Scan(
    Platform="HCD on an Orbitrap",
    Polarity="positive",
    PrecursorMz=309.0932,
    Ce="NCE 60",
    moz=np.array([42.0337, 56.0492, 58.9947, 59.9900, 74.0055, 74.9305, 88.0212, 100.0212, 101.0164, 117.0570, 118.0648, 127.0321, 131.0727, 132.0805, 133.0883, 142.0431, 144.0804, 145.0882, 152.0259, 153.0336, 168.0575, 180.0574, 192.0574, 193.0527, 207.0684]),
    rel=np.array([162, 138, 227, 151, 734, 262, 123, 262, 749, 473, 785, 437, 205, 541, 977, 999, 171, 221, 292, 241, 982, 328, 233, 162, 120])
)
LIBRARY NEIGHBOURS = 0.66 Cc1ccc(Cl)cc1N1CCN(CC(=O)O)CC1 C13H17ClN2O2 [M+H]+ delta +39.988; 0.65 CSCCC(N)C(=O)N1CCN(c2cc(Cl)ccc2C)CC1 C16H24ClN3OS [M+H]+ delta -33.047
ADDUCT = [M+H]+
FORMULA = C14H17ClN4S
FRAGMENTS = 168.0575 C9H11ClN+; 142.0431 C5H8N3S+; 133.0883 C9H11N+; 118.0648 C8H8N+; 101.0164 C3H5N2S+
SMILES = Cc1nsc(N2CCN(c3cc(Cl)ccc3C)CC2)n1
